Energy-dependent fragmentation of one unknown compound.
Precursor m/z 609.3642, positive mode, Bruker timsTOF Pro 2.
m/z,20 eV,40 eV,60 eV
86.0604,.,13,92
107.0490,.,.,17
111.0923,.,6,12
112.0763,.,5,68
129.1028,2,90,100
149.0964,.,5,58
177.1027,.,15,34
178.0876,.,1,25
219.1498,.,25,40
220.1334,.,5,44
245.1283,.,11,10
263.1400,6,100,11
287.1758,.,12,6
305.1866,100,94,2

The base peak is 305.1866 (C17H25N2O3+) when the collision energy is low and 129.1028 (C6H13N2O+) when it is high.
What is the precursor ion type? [2M+H]+
Main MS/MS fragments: 305.1866 C17H25N2O3+; 287.1758 C17H23N2O2+; 263.1400 C14H19N2O3+; 245.1283 C14H17N2O2+; 178.0876 C10H12NO2+; 149.0964 C10H13O+; 129.1028 C6H13N2O+; 112.0763 C6H10NO+
Write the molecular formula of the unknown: C17H24N2O3
Write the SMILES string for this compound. CC(C)Oc1cccc(CC(=O)N2CCNC(=O)CC2C)c1
What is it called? 7-methyl-1-{2-[3-(propan-2-yloxy)phenyl]acetyl}-1,4-diazepan-5-one
